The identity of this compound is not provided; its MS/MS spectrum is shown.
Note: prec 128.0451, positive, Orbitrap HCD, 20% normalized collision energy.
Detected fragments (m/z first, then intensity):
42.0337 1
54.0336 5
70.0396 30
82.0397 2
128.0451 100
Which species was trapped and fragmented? [M+H]+. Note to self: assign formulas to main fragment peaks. 70.0396 C2H4N3+. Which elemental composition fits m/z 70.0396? C2H4N3+. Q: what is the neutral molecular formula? C4H5N3O2. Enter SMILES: O=C(O)Cn1ccnn1.
